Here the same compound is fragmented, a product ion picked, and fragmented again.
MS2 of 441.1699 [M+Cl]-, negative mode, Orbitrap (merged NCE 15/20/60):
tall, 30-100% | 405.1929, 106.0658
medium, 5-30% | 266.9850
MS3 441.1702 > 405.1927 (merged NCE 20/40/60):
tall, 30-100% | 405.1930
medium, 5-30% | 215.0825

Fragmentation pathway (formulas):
C23H26ClN4O3- -(ClH)-> C23H25N4O3-
1. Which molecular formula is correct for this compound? C23H26N4O3
2. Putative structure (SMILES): O=C(Nc1ccc(C(=O)N2CCCC2)cc1)C(=O)N1CCN(c2ccccc2)CC1
